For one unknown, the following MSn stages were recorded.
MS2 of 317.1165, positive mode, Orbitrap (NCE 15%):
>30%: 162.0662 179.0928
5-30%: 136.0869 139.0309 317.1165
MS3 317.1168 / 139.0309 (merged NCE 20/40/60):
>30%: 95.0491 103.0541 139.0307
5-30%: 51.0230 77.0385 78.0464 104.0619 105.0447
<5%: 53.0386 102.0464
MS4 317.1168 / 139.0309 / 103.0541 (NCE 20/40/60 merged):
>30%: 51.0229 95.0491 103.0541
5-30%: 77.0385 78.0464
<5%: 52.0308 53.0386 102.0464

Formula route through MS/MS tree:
C16H18ClN4O+, minus C8H10N4O gives C8H8Cl+, minus ClH gives C8H7+
Ionization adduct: [M+H]+. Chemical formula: C16H17ClN4O. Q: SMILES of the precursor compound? CC(NC(=O)N1CCc2nccnc2C1)c1cccc(Cl)c1.
